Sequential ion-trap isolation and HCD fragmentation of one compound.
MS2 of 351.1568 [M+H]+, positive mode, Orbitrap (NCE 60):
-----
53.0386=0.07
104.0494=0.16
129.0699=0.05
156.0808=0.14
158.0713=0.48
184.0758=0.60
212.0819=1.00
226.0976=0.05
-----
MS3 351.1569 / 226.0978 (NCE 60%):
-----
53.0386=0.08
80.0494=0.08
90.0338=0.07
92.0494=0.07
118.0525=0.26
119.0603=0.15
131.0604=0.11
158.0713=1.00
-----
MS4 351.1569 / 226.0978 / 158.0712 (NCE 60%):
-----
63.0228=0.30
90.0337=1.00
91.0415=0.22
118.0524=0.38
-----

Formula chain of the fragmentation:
C18H19N6O2+, minus C5H7N3O gives C13H12N3O+, minus C4H4O gives C9H8N3+
Determine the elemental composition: C18H18N6O2
Resolved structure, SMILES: Cc1nc2c3ccccc3[nH]n2c(=O)c1CCC(=O)Nc1cnn(C)c1
Chemical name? EiM08-38283
